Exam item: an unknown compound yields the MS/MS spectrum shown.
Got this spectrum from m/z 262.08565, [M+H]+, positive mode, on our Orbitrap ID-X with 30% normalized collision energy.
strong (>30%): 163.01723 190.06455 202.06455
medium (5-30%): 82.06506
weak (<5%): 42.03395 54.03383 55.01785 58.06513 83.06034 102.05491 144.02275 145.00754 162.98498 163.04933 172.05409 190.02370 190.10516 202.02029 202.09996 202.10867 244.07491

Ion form [M+H]+; neutral M computed as 262.08565 - 1.0073 = 261.0784.
Entry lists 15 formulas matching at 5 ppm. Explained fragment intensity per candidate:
C9H15N3O4S +0.2 ppm, 98%
C7H9F2N7O2 -0.8 ppm, 98%
C9H12F5NO2 -1.7 ppm, 98%
C17H11NO2 -2.3 ppm, 97%
C10H8FN7O +3.6 ppm, 98%
C9H15N3O4S and C7H9F2N7O2 explain the fragments about equally well. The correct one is C9H15N3O4S (+0.2 ppm, RDBE 4).
Explained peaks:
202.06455 C7H12N3O2S+, loss of acetic acid (C2H4O2)
190.06455 C6H12N3O2S+, loss of C3H4O2
82.06506 C5H8N+, loss of C4H8N2O4S
55.01785 C3H3O+, loss of C6H13N3O3S
54.03383 C3H4N+, loss of C6H12N2O4S
Each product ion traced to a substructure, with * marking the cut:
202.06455 *CN(CC)S(=O)(=O)c1cn(C)cn1
190.06455 *N(CC)S(=O)(=O)c1cn(C)cn1
55.01785 *CCC(*)=O
54.03383 *CN(*)CC
Taken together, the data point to CCN(CCC(=O)O)S(=O)(=O)c1cn(C)cn1 (C9H15N3O4S).
